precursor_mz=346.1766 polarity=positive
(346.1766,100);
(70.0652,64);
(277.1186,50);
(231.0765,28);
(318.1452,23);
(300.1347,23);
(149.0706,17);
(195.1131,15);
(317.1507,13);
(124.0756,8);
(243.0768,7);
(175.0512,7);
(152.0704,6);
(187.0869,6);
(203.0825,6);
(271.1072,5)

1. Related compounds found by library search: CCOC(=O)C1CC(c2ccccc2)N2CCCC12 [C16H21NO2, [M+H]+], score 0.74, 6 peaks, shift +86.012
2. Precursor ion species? [M+H]+
3. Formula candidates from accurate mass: C18H23N3O4 (+1.4 ppm), C11H20F5N7 (-2.1 ppm), C9H28N7O3PS (-5.4 ppm); 48 CHNOPSFCl formulas within 10 ppm
4. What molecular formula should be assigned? C18H23N3O4
5. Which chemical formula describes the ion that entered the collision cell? C18H24N3O4+
6. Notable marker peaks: 70.0652 = pyrrolinium (proline/pyrrolidine immonium)
7. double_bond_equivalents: 9
8. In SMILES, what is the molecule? CCOC(=O)Nc1cccc(NC(=O)C2CC(=O)N(C3CC3)C2)c1C
9. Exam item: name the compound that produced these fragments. ethyl N-[3-(1-cyclopropyl-5-oxopyrrolidine-3-amido)-2-methylphenyl]carbamate
10. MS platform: Bruker timsTOF Pro 2
11. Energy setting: 20/40/60 eV combined
12. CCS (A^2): 175.7
